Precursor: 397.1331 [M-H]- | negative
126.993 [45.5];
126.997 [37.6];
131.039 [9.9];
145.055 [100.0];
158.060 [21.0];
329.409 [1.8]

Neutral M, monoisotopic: 398.1397
Formulas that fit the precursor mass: C22H23ClN2O3 (+1.6 ppm), C18H24F2N4S2 (-1.7 ppm), C14H28Cl2N6OS (-4.7 ppm), C12H24Cl2F4N6 (+7.1 ppm), C13H16F2N10O3 (+7.2 ppm); 149 CHNOPSFCl formulas within 10 ppm
Q: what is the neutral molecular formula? C22H23ClN2O3
Top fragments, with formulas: 158.060 C10H8NO-, 126.997 C6H4ClO-
Notes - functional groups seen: amide; lactam; benzene ring; pyrrolidine; aryl chloride
Output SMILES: O=C1Cc2cc(CCCC(=O)N3CCC(Oc4cccc(Cl)c4)C3)ccc2N1
MS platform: Bruker timsTOF Pro 2
CE: 60 eV
Collision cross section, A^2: 214.5
